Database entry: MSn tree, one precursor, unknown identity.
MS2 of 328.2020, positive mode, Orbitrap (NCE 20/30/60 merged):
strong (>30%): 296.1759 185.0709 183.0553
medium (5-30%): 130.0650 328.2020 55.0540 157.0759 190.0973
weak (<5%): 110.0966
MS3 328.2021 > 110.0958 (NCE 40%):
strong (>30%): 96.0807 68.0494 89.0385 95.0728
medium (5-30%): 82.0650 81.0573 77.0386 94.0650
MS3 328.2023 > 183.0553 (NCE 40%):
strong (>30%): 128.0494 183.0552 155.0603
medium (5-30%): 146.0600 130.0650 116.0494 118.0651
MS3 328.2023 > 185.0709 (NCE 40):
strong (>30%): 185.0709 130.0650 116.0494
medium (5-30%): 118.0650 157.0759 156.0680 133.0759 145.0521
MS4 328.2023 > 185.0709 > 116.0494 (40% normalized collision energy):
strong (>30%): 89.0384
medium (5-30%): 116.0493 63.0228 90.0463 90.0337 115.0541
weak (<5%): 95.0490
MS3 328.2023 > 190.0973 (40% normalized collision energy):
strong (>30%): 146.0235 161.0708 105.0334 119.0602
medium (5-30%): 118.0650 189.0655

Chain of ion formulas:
C19H26N3O2+ -(C12H14N2O2)-> C7H12N+
C19H26N3O2+ -(C8H19NO)-> C11H7N2O+
C19H26N3O2+ -(C8H17NO)-> C11H9N2O+
C19H26N3O2+ -(C9H14O)-> C10H12N3O+
{"adduct": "[M+H]+", "formula": "C19H25N3O2", "smiles": "COCc1c(C(=O)N2CC(C)CC(C)C2)cnn1-c1ccccc1"}
